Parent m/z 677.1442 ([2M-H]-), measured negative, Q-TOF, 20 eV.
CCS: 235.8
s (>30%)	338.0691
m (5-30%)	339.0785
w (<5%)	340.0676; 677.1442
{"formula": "C13H16F3NO4S"}
